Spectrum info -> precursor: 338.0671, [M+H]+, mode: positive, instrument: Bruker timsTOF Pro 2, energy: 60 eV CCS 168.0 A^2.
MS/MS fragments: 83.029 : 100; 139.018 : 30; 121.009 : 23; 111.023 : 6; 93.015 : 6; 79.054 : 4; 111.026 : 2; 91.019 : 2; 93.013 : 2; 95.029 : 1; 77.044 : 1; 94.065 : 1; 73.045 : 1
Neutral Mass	337.0596
Formula	C13H14F3NO4S
Rdbe	6
Groups	carboxylic acid; sulfonamide; benzene ring; aryl fluoride
Smiles	CC1(CC(F)F)CN(S(=O)(=O)c2ccc(C(=O)O)c(F)c2)C1
Name	4-{[3-(2,2-difluoroethyl)-3-methylazetidin-1-yl]sulfonyl}-2-fluorobenzoic acid
